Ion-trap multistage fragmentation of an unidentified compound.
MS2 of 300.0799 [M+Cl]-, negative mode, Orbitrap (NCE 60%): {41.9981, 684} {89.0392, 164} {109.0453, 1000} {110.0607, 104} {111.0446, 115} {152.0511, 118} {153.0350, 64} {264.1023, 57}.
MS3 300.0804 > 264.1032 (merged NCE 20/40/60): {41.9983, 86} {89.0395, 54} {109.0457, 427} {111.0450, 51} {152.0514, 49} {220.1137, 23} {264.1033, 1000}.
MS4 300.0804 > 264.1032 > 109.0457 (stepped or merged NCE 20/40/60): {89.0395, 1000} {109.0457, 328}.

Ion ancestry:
C14H16ClFNO3- -(ClH)-> C14H15FNO3- -(C7H9NO3)-> C7H6F-
Question: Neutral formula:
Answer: C14H16FNO3
Question: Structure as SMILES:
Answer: Cc1ccc(F)cc1C(=O)NC1CCC(C(=O)O)C1
